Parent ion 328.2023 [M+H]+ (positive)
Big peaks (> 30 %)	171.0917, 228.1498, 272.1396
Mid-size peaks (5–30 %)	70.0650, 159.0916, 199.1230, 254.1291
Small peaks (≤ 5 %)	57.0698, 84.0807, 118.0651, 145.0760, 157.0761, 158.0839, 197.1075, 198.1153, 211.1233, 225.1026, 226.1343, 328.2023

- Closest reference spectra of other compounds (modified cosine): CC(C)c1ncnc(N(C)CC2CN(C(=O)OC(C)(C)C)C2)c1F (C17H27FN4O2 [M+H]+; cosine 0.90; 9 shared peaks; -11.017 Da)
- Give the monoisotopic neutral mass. 327.1947
- Candidate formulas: C11H27ClFN7O (+0.2 ppm), C19H25N3O2 (+1.1 ppm), C14H28F3N3S (-1.8 ppm), C16H29ClF3N (+2.9 ppm); 14 CHNOPSFCl formulas within 5 ppm
- Give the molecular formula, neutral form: C19H25N3O2
- Annotated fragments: 272.1396 C15H18N3O2+, 228.1498 C14H18N3+, 171.0917 C11H11N2+
- Diagnostic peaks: 84.0807 = tetrahydropyridinium (piperidine type)
- What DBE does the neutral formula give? 9
- Assigned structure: CC(C)(C)OC(=O)N1CCCC(c2ncc(-c3ccccc3)[nH]2)C1
- Instrument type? Orbitrap ID-X
- CE: merged NCE 15/20/30/60
